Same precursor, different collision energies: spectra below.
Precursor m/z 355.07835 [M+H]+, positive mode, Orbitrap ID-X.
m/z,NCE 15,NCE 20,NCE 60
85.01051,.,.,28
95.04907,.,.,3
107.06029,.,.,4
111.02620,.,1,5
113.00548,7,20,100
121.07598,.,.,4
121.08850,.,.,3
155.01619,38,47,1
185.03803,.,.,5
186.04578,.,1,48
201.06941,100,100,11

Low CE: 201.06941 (C8H13N2O2S+) most intense. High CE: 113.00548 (C5H5OS+) most intense.
1. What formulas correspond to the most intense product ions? 201.06941 C8H13N2O2S+, 186.04578 C7H10N2O2S+, 155.01619 C7H7O2S+, 113.00548 C5H5OS+, 85.01051 C4H5S+
2. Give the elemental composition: C15H18N2O4S2
3. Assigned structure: C(=O)(O)CC(NS(=O)(=O)c1cccc(N(C)C)c1)c1cccs1
